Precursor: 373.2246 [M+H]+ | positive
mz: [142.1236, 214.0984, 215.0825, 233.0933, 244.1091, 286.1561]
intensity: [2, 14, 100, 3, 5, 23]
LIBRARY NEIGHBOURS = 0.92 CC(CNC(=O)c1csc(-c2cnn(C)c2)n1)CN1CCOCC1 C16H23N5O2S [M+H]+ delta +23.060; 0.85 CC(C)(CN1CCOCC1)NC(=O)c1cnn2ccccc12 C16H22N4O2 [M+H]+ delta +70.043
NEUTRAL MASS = 372.2161
FORMULA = C20H28N4O3
FRAGMENTS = 286.1561 C16H20N3O2+, 215.0825 C12H11N2O2+, 214.0984 C12H12N3O+
GROUPS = amide, methoxy, tertiary amine, benzene ring, morpholine, imidazole
SMILES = COc1cccc(-c2nc(C(=O)NCC(C)CN3CCOCC3)c(C)[nH]2)c1
INSTRUMENT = Bruker timsTOF Pro 2
COLLISION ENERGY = 40 eV
CCS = 197.5
